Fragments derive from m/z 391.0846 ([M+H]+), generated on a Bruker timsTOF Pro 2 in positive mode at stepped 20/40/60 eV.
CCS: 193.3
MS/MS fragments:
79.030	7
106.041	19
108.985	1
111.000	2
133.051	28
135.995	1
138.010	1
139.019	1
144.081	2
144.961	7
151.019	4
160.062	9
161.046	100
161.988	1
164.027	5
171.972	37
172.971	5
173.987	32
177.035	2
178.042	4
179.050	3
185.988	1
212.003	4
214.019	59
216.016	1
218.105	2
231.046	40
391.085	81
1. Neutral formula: C17H16Cl2N6O
2. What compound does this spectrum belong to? N-[1-(2,4-dichlorophenyl)pyrrolidin-3-yl]-2-{[1,2,4]triazolo[1,5-a]pyrimidin-2-yl}acetamide
3. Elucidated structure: c1cc(N2CCC(NC(=O)Cc3nc4ncccn4n3)C2)c(Cl)cc1Cl
